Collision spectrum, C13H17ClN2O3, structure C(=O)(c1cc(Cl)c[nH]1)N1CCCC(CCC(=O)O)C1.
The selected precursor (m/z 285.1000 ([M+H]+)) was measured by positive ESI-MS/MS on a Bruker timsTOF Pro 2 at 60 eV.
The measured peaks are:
large, over 30% | 99.9952 / 96.0812
medium, 5 to 30% | 140.1073 / 127.9904 / 81.0577 / 80.0503 / 79.0542 / 77.0392 / 72.9843
small, up to 5% | 112.1123 / 95.0857 / 94.0657 / 81.0704
